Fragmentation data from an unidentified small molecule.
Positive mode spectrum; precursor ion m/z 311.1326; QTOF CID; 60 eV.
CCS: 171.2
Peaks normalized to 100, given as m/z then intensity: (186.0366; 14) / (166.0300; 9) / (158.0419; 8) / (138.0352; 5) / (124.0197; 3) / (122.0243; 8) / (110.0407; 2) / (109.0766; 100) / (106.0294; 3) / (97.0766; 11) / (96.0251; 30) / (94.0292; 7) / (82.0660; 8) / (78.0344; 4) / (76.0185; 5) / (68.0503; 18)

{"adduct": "[M+H]+", "formula": "C14H16F2N4O2", "smiles": "Cc1n[nH]c(C)c1CNC(=O)c1cccnc1OCC(F)F"}
